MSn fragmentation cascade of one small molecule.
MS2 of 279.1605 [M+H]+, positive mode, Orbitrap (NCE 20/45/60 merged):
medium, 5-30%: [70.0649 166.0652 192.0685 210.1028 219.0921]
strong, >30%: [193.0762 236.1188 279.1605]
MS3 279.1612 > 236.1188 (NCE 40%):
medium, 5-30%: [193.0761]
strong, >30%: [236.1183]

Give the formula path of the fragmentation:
C17H19N4+ -(C2H5N)-> C15H14N3+
Formula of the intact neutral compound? C17H18N4. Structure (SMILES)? c12ccccc1N=C(N1CCNCC1)c1ccccc1N2. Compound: DREADD agonist 21.
